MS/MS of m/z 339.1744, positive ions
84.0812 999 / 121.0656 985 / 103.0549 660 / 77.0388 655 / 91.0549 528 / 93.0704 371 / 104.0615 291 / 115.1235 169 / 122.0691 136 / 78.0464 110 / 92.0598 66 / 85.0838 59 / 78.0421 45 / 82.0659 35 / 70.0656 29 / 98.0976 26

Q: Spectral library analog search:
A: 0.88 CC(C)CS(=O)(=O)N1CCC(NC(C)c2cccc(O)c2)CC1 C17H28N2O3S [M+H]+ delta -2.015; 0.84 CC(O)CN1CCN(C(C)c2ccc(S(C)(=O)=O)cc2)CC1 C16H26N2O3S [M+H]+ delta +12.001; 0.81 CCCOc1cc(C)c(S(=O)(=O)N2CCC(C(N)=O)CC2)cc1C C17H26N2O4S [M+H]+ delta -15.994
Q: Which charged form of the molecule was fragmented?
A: [M+H]+
Q: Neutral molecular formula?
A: C17H26N2O3S
Q: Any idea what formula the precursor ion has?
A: C17H27N2O3S+
Q: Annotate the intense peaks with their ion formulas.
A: 103.0549 C8H7+, 84.0812 C5H10N+, 77.0388 C6H5+
Q: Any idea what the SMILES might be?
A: C(C)(c1ccc(S(C)(=O)=O)cc1)N(C)CC1CCN(C(C)=O)C1
Q: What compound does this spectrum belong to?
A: 1-[3-({[1-(4-methanesulfonylphenyl)ethyl](methyl)amino}methyl)pyrrolidin-1-yl]ethan-1-one
Q: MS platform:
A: Bruker timsTOF Pro 2
Q: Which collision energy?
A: 60 eV
Q: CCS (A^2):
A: 169.9
